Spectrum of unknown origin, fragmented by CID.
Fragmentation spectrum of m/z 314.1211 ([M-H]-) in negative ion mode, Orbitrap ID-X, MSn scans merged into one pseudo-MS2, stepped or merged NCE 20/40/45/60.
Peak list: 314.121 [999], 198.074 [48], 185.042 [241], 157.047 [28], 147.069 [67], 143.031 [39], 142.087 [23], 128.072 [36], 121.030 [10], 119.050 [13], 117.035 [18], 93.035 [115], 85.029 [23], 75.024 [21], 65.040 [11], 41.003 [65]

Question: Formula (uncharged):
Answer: C15H19F2NO4
Question: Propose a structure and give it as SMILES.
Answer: O=C(O)CCCN1CCOC(c2ccc(OC(F)F)cc2)C1
